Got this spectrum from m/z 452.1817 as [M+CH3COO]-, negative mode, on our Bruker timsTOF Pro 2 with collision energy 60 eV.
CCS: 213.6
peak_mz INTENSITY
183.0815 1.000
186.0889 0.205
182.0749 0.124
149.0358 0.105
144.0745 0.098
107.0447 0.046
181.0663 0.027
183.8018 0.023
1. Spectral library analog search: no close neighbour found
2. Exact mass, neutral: 393.1689
3. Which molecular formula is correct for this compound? C22H23N3O4
4. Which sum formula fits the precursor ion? C24H26N3O6-
5. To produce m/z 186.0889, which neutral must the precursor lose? C17H14O3
6. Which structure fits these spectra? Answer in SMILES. Cc1nnc(C2CC(O)CN2C(=O)COc2ccccc2Cc2ccccc2)o1
